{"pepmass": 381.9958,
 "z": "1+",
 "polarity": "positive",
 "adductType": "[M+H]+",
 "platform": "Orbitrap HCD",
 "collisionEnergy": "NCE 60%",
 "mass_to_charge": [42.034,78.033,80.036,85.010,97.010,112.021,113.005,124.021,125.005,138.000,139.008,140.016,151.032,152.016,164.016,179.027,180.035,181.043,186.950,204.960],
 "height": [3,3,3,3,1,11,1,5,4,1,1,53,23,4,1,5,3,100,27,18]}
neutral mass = 380.9895
fragments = 186.950 C5H4BrN2O+; 181.043 C8H9N2OS+; 151.032 C7H7N2S+
formula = C13H12BrN5O2S
class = Thienopyrimidines
smiles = Cc1cc2c(=O)n(NC(=O)c3nn(C)cc3Br)c(C)nc2s1
